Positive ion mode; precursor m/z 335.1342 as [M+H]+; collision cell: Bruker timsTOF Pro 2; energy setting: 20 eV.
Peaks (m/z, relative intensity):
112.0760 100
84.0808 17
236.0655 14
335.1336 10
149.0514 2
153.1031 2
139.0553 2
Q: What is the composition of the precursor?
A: C16H20FN4OS+
Q: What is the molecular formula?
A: C16H19FN4OS
Q: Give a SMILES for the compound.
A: CCn1c(SCN2CCCCC2=O)nnc1-c1ccc(F)cc1
